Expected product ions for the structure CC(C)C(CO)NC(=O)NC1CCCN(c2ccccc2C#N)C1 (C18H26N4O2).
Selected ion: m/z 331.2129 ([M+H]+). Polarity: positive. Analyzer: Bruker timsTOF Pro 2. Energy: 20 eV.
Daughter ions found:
m/z	104.107	185.108	202.134	228.114	331.214
norm. int.	68	100	74	96	53
ann	C5H14NO+	C12H13N2+	C12H16N3+	C13H14N3O+	C18H27N4O2+
